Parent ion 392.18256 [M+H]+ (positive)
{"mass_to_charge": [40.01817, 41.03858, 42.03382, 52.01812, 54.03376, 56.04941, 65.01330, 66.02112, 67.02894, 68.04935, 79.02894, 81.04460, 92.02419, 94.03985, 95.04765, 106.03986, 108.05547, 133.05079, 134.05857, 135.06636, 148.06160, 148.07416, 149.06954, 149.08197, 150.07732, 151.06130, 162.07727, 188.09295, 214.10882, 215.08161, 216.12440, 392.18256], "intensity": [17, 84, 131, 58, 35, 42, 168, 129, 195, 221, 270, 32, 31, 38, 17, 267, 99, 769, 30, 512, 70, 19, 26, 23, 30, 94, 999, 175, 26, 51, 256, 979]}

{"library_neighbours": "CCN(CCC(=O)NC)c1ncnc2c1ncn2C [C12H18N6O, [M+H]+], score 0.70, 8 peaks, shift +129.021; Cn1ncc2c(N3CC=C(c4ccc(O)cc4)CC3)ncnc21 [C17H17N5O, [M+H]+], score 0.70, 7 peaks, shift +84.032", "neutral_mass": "391.1757", "candidate_formulas": "C20H21N7O2 (-1.0 ppm), C16H32ClF2NO3S (-1.7 ppm), C13H26FN9S2 (+4.1 ppm); 51 CHNOPSFCl formulas within 5 ppm", "formula": "C20H21N7O2", "groups": "imide, urea, benzene ring, piperidine, imidazole, pyrimidine", "smiles": "Cn1cnc2ncnc(N3CCC(N4CC(=O)N(c5ccccc5)C4=O)CC3)c21", "instrument": "Orbitrap ID-X, MSn scans merged into one pseudo-MS2", "collision_energy": "merged NCE 20/40/60"}
